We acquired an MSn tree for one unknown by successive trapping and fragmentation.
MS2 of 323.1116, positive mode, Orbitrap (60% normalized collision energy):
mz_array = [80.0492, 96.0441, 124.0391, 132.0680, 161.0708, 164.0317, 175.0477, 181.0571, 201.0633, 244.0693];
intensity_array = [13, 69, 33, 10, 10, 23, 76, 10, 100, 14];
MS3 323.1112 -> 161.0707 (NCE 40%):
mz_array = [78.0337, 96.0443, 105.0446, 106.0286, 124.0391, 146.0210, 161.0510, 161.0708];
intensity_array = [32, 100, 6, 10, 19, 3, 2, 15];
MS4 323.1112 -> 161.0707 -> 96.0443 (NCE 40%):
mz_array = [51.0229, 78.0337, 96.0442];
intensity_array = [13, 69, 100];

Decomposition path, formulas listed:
C15H14F3N4O+ -(C6H5F3N2)-> C9H9N2O+
ADDUCT: [M+H]+
FORMULA: C15H13F3N4O
SMILES: O=C(NC1CN(c2cc(C(F)(F)F)ccn2)C1)c1ccccn1
